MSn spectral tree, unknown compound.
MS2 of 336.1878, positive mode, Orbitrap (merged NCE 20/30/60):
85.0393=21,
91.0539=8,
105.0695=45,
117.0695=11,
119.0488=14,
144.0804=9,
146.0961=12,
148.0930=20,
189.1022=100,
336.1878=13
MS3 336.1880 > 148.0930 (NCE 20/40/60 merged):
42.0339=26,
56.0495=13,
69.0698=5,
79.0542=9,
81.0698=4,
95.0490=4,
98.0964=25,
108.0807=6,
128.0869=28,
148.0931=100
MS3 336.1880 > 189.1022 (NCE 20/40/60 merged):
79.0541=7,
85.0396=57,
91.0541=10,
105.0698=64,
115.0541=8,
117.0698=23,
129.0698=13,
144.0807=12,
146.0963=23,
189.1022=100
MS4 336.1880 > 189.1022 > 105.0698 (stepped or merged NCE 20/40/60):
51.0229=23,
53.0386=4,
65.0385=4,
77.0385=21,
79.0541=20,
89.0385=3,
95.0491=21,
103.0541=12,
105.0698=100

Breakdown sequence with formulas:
C18H24F2N3O+ -(C11H12N2O)-> C7H12F2N+
C18H24F2N3O+ -(C7H11F2N)-> C11H13N2O+ -(C3H4N2O)-> C8H9+
adduct: [M+H]+
formula: C18H23F2N3O
smiles: O=C(NCC1Cc2ccccc2CN1)N1CCC2(CC1)CC2(F)F
